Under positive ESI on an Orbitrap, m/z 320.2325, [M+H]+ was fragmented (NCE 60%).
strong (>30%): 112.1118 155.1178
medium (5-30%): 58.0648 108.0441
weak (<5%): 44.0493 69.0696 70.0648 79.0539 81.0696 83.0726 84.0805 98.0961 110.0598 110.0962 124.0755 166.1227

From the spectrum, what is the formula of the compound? C18H29N3O2
Which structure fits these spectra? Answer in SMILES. O=C(NCC1CCN(C)CC1)Nc1ccc(OCCCC)cc1
